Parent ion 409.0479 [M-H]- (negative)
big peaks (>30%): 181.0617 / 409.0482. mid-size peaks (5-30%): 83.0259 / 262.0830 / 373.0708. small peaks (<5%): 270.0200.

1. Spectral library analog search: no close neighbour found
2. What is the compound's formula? C17H16Cl2N4O4
3. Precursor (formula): C17H15Cl2N4O4-
4. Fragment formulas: 262.0830 C12H12N3O4-, 181.0617 C8H9N2O3-, 83.0259 C3H3N2O-
5. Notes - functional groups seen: amide, imide, pyridine, pyrrolidine, aryl chloride
6. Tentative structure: O=C(NC1C2CC1N(C(=O)CN1C(=O)CCC1=O)C2)c1ncc(Cl)cc1Cl
7. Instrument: Bruker timsTOF Pro 2
8. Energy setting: 20 eV
9. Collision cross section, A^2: 187.2
